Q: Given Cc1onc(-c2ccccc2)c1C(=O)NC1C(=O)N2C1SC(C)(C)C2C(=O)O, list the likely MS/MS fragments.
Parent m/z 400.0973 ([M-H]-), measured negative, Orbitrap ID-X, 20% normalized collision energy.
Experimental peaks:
- 259.054 -> 100 "C13H11N2O2S-"
- 41.998 -> 6 "CNO-"
- 74.990 -> 3
- 216.048 -> 2
